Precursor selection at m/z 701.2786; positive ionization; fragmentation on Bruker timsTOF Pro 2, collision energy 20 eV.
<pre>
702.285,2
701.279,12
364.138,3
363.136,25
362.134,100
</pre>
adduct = [2M+Na]+
neutral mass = 339.1444
formula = C16H17N7O2
